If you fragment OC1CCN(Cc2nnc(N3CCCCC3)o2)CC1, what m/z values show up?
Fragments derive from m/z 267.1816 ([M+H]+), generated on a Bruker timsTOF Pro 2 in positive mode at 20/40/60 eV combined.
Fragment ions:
high, >30%: m/z 114.0921 [C6H12NO+], 166.0984 [C8H12N3O+]
mid, 5-30%: m/z 112.0765 [C6H10NO+], 267.1822 [C13H23N4O2+]
low, <5%: m/z 84.0813 [C5H10N+]
